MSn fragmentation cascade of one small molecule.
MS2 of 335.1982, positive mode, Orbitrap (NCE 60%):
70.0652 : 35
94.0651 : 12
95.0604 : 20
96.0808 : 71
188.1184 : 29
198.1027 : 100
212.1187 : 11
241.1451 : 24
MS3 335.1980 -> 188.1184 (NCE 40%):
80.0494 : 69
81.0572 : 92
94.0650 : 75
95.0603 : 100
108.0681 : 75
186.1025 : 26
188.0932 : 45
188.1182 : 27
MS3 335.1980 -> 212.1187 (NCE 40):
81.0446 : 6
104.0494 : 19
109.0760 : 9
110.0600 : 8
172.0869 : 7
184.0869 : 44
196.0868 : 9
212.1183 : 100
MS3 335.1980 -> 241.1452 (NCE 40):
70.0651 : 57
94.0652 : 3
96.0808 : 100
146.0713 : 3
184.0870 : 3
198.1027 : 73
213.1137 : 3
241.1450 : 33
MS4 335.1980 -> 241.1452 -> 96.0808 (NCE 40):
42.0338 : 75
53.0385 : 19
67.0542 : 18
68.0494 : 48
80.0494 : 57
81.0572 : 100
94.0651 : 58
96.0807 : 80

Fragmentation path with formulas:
C19H23N6+ -(C8H9N3)-> C11H14N3+
C19H23N6+ -(C6H9N3)-> C13H14N3+
C19H23N6+ -(C5H6N2)-> C14H17N4+ -(C8H7N3)-> C6H10N+
Q: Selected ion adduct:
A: [M+H]+
Q: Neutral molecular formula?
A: C19H22N6
Q: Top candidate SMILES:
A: Cc1ccnc(CN2CCC(c3nc(-c4ccccc4)n[nH]3)CC2)n1
